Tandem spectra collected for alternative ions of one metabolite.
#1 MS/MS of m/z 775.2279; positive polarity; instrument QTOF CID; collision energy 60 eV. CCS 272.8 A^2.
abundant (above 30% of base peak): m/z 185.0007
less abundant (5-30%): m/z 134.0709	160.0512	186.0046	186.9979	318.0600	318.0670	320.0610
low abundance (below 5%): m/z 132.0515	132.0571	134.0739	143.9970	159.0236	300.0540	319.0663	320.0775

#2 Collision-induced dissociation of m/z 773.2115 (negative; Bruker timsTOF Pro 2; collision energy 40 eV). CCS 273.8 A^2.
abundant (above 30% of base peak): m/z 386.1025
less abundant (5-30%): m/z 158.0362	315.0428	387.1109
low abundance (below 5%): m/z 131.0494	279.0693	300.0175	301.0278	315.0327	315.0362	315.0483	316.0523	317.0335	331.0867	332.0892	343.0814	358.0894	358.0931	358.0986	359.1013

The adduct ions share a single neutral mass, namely 387.1103 from 775.2279 as [2M+H]+; 387.1094 from 773.2115 as [2M-H]-.
Which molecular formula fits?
C18H18ClN5O3
Fragment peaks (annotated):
from the [2M+H]+ precursor, 185.0007 C8H6ClO3+
SMILES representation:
COc1cc(C(=O)Nc2cccc(-n3cnnn3)c2)cc(Cl)c1OC(C)C
